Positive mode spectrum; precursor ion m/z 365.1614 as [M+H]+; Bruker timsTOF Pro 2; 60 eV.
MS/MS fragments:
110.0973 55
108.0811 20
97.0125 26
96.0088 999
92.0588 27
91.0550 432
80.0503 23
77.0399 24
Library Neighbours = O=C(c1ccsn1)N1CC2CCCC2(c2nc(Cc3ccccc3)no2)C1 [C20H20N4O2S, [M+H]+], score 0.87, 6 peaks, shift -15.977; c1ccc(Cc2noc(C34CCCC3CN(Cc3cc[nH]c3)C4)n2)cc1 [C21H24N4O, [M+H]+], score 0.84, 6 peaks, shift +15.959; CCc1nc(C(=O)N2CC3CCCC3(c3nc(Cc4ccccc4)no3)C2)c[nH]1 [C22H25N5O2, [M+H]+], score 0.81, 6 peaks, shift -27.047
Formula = C20H20N4O3
Fragments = 110.0973 C7H12N+, 96.0088 C4H2NO2+, 91.0550 C7H7+
Rdbe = 13
Smiles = O=C(c1cocn1)N1CC2CCCC2(c2nc(Cc3ccccc3)no2)C1
